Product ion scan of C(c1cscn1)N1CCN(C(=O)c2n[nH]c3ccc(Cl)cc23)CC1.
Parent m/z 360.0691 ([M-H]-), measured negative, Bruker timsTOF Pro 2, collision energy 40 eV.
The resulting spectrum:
TALL: [226.086; 261.055 [C12H10ClN4O-]; 263.070 [C12H12ClN4O-]; 360.069 [C16H15ClN5OS-]]
MEDIUM: [149.988; 151.007 [C7H4ClN2-]; 164.015; 177.994; 206.013 [C9H5ClN3O-]; 220.029 [C10H7ClN3O-]]
SHORT: [177.023]
Collision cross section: 190.3
